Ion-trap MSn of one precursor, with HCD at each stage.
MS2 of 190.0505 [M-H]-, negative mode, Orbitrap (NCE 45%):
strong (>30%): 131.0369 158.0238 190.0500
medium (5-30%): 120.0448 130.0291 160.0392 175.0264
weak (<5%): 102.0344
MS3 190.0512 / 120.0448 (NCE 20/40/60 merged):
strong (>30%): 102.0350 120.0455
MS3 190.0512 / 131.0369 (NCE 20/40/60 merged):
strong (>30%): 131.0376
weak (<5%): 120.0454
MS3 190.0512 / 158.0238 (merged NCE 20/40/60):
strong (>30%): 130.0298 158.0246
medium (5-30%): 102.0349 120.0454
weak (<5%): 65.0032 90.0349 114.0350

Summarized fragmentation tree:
C10H8NO3-, minus C2H3O2 gives C8H5NO-
C10H8NO3-, minus CH4O gives C9H4NO2-
Deduce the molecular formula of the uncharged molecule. C10H9NO3
NP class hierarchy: Alkaloids > Tryptophan alkaloids
Inferred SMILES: COC(=O)c1c[nH]c2ccc(O)cc12
What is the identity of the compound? Methyl 5-hydroxy-1H-indole-3-carboxylate
